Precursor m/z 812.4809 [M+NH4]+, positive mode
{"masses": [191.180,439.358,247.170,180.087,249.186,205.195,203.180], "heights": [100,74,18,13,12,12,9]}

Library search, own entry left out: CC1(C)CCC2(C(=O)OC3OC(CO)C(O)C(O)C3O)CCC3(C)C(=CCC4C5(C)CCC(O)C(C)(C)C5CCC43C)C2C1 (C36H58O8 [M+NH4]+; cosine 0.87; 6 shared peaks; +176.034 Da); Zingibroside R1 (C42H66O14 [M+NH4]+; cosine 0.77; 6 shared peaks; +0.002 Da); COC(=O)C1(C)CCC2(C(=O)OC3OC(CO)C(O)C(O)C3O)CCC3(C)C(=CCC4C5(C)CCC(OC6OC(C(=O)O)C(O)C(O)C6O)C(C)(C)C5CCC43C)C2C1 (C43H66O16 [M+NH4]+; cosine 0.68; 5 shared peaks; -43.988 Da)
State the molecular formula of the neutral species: C42H66O14
Can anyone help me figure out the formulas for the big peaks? 439.358 C30H47O2+; 249.186 C16H25O2+; 247.170 C16H23O2+; 205.195 C15H25+; 203.180 C15H23+; 191.180 C14H23+
What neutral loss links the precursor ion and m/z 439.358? C12H23NO12
Metabolite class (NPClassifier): Terpenoids / Triterpenoids / Oleanane triterpenoids
Structure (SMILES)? CC1(C)CCC2(C(=O)OC3OC(CO)C(O)C(O)C3O)CCC3(C)C(=CCC4C5(C)CCC(OC6OC(C(=O)O)C(O)C(O)C6O)C(C)(C)C5CCC43C)C2C1
Library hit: Wedelin
Occurrence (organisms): Panax japonicus, Chenopodium quinoa, Panax stipuleanatus, Panax ginseng and 2 more
Which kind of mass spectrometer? Orbitrap ID-X
Which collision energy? NCE 15%
